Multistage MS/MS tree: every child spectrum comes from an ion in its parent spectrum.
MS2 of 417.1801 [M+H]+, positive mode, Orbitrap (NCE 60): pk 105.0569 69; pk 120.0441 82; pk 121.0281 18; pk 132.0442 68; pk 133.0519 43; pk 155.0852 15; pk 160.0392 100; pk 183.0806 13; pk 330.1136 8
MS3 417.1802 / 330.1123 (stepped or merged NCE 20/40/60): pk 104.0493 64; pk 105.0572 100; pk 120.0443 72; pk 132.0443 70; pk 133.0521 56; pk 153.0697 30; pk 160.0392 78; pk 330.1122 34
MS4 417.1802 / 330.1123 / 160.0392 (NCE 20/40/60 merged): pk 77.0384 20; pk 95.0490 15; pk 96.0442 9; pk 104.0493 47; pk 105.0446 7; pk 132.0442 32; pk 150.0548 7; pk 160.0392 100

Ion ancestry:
C25H25N2O4+, minus C4H9NO gives C21H16NO3+, minus C12H10O gives C9H6NO2+
formula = C25H24N2O4
smiles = O=C(COc1ccc(-c2ccccc2)cc1)Nc1ccc(C(=O)N2CCOCC2)cc1
name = 2-(biphenyl-4-yloxy)-N-[4-(morpholin-4-ylcarbonyl)phenyl]acetamide
